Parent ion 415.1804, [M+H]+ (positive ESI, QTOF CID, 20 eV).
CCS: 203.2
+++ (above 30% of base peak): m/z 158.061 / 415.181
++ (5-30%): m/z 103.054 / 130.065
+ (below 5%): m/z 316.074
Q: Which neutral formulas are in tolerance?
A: C21H26N4O3S (+1.4 ppm), C18H33ClF2N2S2 (-2.5 ppm), C19H25F3N4OS (+7.3 ppm), C16H30ClF2N4O2P (-7.7 ppm), C12H27ClF4N6O3 (-9.2 ppm); 138 CHNOPSFCl formulas within 10 ppm
Q: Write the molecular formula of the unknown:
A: C21H26N4O3S
Q: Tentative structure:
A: Cc1nn(Cc2coc(-c3ccccc3)n2)c(C)c1S(=O)(=O)N1CCC(C)CC1
